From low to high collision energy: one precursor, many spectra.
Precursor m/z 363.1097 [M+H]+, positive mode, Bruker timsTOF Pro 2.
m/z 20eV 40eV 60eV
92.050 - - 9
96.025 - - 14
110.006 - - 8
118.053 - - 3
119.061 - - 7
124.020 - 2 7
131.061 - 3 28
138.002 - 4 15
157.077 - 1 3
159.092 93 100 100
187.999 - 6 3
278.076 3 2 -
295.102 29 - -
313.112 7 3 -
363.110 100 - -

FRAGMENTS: 138.002 C6H4NOS+
FORMULA: C17H16F2N4OS
NAME: N-[3-(1H-1,3-benzodiazol-2-yl)propyl]-2-[(difluoromethyl)sulfanyl]pyridine-3-carboxamide
SMILES: O=C(NCCCc1nc2ccccc2[nH]1)c1cccnc1SC(F)F
